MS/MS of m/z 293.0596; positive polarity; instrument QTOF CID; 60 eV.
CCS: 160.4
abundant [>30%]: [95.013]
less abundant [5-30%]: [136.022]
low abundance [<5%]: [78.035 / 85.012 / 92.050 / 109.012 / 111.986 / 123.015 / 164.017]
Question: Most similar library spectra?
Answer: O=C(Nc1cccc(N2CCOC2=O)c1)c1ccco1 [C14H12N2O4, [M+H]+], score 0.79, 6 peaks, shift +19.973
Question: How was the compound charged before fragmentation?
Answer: [M+H]+
Question: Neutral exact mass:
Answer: 292.0518
Question: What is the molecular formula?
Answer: C13H12N2O4S
Question: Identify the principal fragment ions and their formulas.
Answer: 136.022 C7H6NS+; 95.013 C5H3O2+; 92.050 C6H6N+; 78.035 C5H4N+
Question: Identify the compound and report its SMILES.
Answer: O=C(O)c1csc(C2CCCN2C(=O)c2ccco2)n1
